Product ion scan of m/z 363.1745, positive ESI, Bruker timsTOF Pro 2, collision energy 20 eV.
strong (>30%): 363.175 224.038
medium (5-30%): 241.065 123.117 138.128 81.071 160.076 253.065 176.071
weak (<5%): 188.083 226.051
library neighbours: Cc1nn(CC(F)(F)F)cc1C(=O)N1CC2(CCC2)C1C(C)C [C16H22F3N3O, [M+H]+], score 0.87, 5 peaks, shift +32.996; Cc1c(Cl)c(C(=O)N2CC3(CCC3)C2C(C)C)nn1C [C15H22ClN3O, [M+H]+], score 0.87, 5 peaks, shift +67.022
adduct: [M+H]+
formula: C19H26N2O3S
groups: lactam; sulfonamide; benzene ring; piperidine
smiles: O=C1CCCN1c1ccc(S(=O)(=O)N2CCCC3CCCCC32)cc1
name: 1-[4-(decahydroquinoline-1-sulfonyl)phenyl]pyrrolidin-2-one
